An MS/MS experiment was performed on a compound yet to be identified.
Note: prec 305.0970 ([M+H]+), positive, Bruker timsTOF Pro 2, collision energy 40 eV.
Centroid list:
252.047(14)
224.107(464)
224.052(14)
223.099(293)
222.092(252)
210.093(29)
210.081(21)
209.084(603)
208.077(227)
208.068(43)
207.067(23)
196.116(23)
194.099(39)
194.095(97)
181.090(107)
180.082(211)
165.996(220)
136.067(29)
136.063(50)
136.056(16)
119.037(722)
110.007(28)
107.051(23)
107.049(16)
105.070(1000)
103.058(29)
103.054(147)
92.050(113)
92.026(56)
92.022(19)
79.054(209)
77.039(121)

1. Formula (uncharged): C15H16N2O3S
2. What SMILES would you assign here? Cc1ccc(C)c(S(=O)(=O)Nc2ccccc2C(N)=O)c1
3. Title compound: 2-(2,5-dimethylbenzenesulfonamido)benzamide
